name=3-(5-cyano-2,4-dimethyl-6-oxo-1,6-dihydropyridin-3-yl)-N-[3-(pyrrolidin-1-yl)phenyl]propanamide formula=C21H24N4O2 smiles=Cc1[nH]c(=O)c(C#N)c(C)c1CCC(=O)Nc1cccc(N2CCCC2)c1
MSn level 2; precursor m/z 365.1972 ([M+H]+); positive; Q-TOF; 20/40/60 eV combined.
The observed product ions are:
121.0764 / 0.08
133.0770 / 0.05
161.0714 / 0.29
161.1078 / 0.11
163.1235 / 0.36
203.1182 / 0.05
205.1339 / 0.05
323.1508 / 0.05
363.1821 / 0.04
365.1978 / 1.00
